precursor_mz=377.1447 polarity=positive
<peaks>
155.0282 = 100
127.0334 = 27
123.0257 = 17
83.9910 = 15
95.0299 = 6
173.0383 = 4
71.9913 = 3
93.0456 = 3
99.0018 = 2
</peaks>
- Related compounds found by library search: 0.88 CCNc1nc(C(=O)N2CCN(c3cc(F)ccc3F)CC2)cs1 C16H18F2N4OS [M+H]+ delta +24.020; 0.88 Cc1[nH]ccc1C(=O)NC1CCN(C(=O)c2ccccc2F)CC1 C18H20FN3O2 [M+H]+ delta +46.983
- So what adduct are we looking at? [M+H]+
- Possible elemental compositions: C18H21FN4O2S (+1.3 ppm), C20H19F3N2O2 (-6.5 ppm), C14H22F5N2O2P (+9.4 ppm); 115 CHNOPSFCl formulas within 10 ppm
- Chemical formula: C18H21FN4O2S
- Main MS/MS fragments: 95.0299 C6H4F+
- Compound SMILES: CCNc1nc(C(=O)N2CCC(NC(=O)c3ccccc3F)CC2)cs1
- Instrument: Bruker timsTOF Pro 2
- Which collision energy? 60 eV
- CCS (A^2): 185.2
